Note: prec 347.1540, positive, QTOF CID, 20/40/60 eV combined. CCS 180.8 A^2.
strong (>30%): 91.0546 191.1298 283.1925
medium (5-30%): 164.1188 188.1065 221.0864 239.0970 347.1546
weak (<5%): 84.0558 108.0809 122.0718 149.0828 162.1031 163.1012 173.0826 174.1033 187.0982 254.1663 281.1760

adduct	[M+H]+
neutral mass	346.1463
formula	C17H22N4O2S
smiles	Cc1n[nH]c(C2CN(S(=O)(=O)Cc3ccccc3)CC2C2CC2)n1
